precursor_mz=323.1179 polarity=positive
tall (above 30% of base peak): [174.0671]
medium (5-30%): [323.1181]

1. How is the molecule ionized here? [M+H]+
2. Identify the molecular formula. C14H18N4O3S
3. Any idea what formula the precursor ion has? C14H19N4O3S+
4. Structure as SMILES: CC1CN(C(=O)c2c[nH]cc2-c2cnn(C)c2)CCS1(=O)=O
5. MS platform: Bruker timsTOF Pro 2
6. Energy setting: 20 eV
7. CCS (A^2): 172.0
